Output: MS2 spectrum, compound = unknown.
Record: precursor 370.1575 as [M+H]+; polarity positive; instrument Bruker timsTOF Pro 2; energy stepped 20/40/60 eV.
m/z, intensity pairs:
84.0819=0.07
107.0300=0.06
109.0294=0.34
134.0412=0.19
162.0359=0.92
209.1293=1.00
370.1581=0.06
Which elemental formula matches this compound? C20H20FN3O3. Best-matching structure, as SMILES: Cc1occc1C(=O)NC1CCN(C(=O)c2c[nH]c3cc(F)ccc23)CC1. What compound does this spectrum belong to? N-[1-(6-fluoro-1H-indole-3-carbonyl)piperidin-4-yl]-2-methylfuran-3-carboxamide.
